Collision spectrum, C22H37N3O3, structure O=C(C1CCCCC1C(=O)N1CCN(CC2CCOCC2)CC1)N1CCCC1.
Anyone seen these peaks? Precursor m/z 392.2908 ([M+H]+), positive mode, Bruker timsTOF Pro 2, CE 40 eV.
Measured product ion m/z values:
tall (30-100%): 208.134 [C12H18NO2+], 321.218 [C18H29N2O3+]
medium (5-30%): 98.061 [C5H8NO+], 180.139 [C11H18NO+]
short (0-5%): 183.150 [C10H19N2O+], 185.165 [C10H21N2O+], 293.223 [C17H29N2O2+]
CCS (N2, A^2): 196.6
